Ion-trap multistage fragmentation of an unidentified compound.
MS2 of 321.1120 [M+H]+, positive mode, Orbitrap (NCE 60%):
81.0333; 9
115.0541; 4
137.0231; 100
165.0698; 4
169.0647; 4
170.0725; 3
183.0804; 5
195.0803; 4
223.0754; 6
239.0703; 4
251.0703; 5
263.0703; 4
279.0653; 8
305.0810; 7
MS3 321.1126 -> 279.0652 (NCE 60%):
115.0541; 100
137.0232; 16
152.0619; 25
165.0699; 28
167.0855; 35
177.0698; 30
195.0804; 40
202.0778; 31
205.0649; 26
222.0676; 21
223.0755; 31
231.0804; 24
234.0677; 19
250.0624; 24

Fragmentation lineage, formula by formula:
C20H17O4+ -(C3H6)-> C17H11O4+
- Write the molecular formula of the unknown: C20H16O4
- NP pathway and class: Shikimates and Phenylpropanoids / Isoflavonoids / Isoflavones
- Enter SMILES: CC1(C)C=Cc2cc(-c3coc4cc(O)ccc4c3=O)ccc2O1
- Can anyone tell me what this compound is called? Corylin
- Best-known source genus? Cullen
